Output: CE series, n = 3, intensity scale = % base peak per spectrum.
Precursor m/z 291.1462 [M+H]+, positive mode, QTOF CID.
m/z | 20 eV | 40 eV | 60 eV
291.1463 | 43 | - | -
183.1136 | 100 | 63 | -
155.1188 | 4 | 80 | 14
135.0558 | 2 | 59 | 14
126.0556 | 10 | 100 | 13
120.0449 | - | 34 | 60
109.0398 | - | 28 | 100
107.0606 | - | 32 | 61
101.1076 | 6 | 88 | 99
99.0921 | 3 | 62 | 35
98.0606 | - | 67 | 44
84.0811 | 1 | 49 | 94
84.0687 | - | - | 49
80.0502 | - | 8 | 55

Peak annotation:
155.1188 C8H15N2O+, 135.0558 C7H7N2O+, 120.0449 C7H6NO+, 109.0398 C5H5N2O+, 107.0606 C6H7N2+, 101.1076 C5H13N2+, 99.0921 C5H11N2+, 98.0606 C5H8NO+
Determine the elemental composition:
C14H18N4O3
Which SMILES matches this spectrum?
CC1CNCCN1C(=O)CCc1nc(-c2ccoc2)no1
